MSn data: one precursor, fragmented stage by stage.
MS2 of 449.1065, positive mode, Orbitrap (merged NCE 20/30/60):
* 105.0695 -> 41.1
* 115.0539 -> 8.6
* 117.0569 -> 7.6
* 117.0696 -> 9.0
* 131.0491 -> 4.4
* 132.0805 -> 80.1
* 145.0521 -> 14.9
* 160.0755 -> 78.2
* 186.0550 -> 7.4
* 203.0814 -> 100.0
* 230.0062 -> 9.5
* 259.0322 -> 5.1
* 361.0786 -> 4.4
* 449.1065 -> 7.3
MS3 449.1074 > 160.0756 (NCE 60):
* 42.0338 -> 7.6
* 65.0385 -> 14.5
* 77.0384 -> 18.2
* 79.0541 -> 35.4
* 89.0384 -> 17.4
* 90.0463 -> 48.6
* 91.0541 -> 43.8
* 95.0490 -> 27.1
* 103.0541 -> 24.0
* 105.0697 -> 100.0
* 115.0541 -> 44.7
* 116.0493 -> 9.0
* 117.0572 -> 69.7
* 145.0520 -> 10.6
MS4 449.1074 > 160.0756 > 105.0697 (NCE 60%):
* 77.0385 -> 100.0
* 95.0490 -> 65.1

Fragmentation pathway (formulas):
C20H16F3N4O5+ -(C10H6F3N3O4)-> C10H10NO+ -(C2HNO)-> C8H9+
- In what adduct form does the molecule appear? [M+H]+
- what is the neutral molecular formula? C20H15F3N4O5
- Which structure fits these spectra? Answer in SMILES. O=C1NC(=O)C(C)(c2ccc(CNC(=O)c3cc4c(C(F)(F)F)cc(=O)[nH]c4o3)cc2)N1
